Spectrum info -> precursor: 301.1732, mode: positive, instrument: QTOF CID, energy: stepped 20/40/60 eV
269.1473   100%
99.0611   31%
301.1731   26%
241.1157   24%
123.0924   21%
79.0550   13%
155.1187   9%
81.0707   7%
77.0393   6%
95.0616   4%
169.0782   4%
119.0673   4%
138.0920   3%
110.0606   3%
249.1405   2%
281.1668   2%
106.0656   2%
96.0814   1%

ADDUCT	[M+H]+
FORMULA	C15H22F2N2O2
PRECURSOR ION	C15H23F2N2O2+
NEUTRAL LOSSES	CH4O (methanol) to 269.1473
SMILES	COCCC1(c2noc(C3CCCC(F)(F)C3)n2)CCC1
